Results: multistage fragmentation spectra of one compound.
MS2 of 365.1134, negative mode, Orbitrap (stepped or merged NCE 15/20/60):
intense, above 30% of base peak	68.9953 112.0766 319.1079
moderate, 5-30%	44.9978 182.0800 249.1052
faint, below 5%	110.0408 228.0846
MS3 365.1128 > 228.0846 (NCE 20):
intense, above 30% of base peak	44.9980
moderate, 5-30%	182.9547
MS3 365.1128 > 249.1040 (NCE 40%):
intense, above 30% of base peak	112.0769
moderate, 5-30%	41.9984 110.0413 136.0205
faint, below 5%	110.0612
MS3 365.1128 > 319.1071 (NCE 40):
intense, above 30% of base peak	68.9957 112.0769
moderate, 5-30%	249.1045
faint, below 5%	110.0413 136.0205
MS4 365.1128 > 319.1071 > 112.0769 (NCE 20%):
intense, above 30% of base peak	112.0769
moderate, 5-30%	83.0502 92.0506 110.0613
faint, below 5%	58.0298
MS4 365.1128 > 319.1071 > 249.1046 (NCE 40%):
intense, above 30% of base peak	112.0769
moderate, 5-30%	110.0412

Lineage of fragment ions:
C15H17F4N2O4- -(C2H3F3O2)-> C13H14FN2O2-
C15H17F4N2O4- -(CH2O2)-> C14H15F4N2O2- -(C8H5F4NO)-> C6H10NO-
C15H17F4N2O4- -(CH2O2)-> C14H15F4N2O2- -(CHF3)-> C13H14FN2O2-
Question: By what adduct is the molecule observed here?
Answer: [M+HCOO]-
Question: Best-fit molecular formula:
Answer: C14H16F4N2O2
Question: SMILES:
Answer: O=C(Nc1cccc(F)c1)N1CCC(C(O)C(F)(F)F)CC1
